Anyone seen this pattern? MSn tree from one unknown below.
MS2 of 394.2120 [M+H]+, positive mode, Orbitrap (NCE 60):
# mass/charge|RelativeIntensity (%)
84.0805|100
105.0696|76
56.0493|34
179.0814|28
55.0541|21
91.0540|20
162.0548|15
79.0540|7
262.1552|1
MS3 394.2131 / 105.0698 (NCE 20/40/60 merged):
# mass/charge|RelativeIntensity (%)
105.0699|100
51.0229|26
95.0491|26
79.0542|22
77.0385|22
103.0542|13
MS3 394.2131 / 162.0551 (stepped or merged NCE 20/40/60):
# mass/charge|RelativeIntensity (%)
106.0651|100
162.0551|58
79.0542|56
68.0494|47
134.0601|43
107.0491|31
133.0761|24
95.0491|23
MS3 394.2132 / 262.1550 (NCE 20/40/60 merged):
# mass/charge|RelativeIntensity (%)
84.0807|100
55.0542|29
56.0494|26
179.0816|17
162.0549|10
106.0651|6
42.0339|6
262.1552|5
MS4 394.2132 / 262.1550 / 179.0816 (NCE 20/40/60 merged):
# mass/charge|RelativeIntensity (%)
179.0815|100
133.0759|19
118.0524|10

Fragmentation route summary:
C23H28N3O3+, minus C15H19N3O3 gives C8H9+
C23H28N3O3+, minus C14H20N2O gives C9H8NO2+
C23H28N3O3+, minus C9H8O gives C14H20N3O2+, minus C5H9N gives C9H11N2O2+
Which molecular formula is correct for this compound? C23H27N3O3
Suggested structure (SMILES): O=C(NC1CCN(C(=O)CCc2ccccc2)CC1)c1cc(C2CC2)[nH]c(=O)c1
